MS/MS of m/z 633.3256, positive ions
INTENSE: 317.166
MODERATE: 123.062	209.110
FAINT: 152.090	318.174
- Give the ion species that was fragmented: [2M+H]+
- Molecular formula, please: C18H21FN2O2
- Parent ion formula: C36H43F2N4O4+
- Annotate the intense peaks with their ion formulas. 317.166 C18H22FN2O2+
- Which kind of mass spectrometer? Bruker timsTOF Pro 2
- Energy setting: 20 eV
- Collision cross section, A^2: 250.1
